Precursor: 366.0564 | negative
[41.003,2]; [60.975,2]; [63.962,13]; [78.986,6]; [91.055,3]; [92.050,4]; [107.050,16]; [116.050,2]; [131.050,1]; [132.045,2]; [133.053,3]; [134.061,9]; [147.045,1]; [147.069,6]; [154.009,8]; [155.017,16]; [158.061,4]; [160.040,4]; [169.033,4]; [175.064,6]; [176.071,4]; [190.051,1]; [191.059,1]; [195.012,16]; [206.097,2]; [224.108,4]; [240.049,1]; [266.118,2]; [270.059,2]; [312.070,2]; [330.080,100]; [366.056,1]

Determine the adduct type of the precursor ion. [M+Cl]-
Monoisotopic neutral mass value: 331.0878
Elemental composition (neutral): C17H17NO4S
Proposed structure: CC(=O)Nc1ccc(C(=O)CS(=O)(=O)c2ccc(C)cc2)cc1
Instrument: Orbitrap ID-X, MSn scans merged into one pseudo-MS2
CE: NCE 15/20/40/60 merged
